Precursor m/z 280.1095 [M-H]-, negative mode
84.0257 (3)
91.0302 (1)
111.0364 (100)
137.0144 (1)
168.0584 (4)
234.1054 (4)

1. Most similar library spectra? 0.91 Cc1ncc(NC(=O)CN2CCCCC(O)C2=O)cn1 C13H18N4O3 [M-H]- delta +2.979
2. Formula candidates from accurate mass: C8H16F5N3O2 (+1.8 ppm), C13H16FN3O3 (-2.8 ppm), C13H19ClF3N (+3.4 ppm), C10H17F2N3O4 (-6.9 ppm); 23 CHNOPSFCl formulas within 10 ppm
3. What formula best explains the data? C13H16FN3O3
4. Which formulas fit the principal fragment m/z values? 234.1054 C12H13FN3O-, 168.0584 C7H7FN3O-, 111.0364 C5H4FN2-
5. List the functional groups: amide; lactam; alcohol; pyridine; aryl fluoride
6. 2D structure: O=C(CN1CCCCC(O)C1=O)Nc1ccc(F)cn1
7. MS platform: Bruker timsTOF Pro 2
8. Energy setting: 40 eV
9. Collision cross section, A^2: 164.2
